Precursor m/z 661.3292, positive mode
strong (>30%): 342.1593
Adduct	[2M+Na]+
Formula	C17H22FN3O2
Fragments	342.1593 C17H22FN3NaO2+
Instrument	Bruker timsTOF Pro 2
Collision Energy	stepped 20/40/60 eV
Ccs	247.0
